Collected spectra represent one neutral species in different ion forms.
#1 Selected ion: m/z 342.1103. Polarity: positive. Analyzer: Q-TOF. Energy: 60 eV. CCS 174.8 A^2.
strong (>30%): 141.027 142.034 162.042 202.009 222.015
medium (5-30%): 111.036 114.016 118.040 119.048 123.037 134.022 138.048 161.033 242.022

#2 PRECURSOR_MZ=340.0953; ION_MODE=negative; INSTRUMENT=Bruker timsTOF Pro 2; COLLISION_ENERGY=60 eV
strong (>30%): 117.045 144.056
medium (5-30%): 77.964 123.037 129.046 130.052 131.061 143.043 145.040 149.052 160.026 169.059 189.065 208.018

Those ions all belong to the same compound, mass 341.1030 from 342.1103 as [M+H]+, 341.1026 from 340.0953 as [M-H]-.
Question: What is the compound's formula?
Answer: C12H18F3N3O3S
Question: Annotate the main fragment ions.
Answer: from the [M+H]+ precursor, 242.022 C6H7F3N3O2S+, 161.033 C6H4F3N2+
Question: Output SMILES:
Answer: FC(F)(F)c1cc(S(=O)(=O)NC(CC)CO)cnc1NCC
